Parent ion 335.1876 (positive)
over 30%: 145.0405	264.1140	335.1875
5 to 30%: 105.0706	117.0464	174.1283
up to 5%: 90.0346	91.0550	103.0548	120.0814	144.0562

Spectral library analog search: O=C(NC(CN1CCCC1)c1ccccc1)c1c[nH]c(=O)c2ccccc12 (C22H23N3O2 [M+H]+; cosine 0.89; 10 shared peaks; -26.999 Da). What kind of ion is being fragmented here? [M+H]+. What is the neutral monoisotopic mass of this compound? 334.1794. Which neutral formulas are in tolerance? C18H27N2O2P (-2.1 ppm), C20H22N4O (+2.9 ppm), C12H23F5N4O (+3.4 ppm), C15H22F4N4 (+6.8 ppm); 31 CHNOPSFCl formulas within 10 ppm. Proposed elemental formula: C20H22N4O. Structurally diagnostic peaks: 91.0550 = benzyl/tropylium. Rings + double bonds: 12. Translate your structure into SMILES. c12cccnc1[nH]cc2C(=O)NC(CN1CCCC1)c1ccccc1. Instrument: Bruker timsTOF Pro 2. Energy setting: 20/40/60 eV combined. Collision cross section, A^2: 185.9.
